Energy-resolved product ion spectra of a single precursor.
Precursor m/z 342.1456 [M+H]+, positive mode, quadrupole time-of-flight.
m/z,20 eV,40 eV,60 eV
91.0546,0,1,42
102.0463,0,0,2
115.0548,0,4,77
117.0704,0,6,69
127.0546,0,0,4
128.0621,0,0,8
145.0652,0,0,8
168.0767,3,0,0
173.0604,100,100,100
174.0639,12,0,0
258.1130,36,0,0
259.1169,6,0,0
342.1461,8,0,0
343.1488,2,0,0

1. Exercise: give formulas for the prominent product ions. 258.1130 C15H16NO3+, 173.0604 C11H9O2+, 117.0704 C9H9+, 115.0548 C9H7+
2. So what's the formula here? C18H19N3O4
3. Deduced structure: Cc1nnc(C2COCCN2C(=O)c2oc3c(C)cccc3c2C)o1
